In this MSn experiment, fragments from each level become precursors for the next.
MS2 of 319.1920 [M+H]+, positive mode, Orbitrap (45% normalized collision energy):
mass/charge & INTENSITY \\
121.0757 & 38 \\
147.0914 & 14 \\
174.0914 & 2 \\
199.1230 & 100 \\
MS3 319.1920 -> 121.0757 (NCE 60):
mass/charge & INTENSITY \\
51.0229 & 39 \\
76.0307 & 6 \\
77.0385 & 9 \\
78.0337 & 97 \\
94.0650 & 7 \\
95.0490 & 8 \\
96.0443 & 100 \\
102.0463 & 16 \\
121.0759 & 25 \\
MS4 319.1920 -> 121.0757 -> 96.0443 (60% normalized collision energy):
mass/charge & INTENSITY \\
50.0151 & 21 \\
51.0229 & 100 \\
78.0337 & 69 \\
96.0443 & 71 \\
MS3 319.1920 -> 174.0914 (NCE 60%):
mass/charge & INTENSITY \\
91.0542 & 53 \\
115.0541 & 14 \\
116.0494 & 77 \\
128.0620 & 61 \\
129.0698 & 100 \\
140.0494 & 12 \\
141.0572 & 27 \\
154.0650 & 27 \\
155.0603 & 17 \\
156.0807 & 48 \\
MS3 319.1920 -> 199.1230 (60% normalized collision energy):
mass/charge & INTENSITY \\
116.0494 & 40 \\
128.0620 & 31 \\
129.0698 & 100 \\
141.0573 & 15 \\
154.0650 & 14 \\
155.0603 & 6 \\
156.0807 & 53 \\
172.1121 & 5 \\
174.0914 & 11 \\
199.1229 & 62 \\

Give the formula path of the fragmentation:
C20H23N4+ -(C13H14N2)-> C7H9N2+
C20H23N4+ -(C7H8N2)-> C13H15N2+
Empirical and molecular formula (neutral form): C20H22N4. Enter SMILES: Cc1ccc2cc(C)c(N3CCN(c4ccccn4)CC3)nc2c1.
